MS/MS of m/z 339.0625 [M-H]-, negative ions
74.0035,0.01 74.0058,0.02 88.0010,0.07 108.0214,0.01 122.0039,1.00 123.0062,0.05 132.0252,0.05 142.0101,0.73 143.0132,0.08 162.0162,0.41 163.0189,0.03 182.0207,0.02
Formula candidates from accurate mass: C13H8F4N6O (+0.6 ppm), C8H20ClF2N4O2PS (-1.0 ppm), C8H18ClFN2O9 (+3.8 ppm), C10H15ClF2N6OS (+3.9 ppm); 116 CHNOPSFCl formulas within 10 ppm
Which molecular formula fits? C13H8F4N6O
Annotated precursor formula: C13H7F4N6O-
Compound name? 1-(3-fluorophenyl)-N-(1H-pyrazol-4-yl)-5-(trifluoromethyl)-1H-1,2,3-triazole-4-carboxamide
Structure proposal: O=C(Nc1cn[nH]c1)c1nnn(-c2cccc(F)c2)c1C(F)(F)F
Instrument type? Bruker timsTOF Pro 2
Which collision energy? 60 eV
CCS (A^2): 167.8
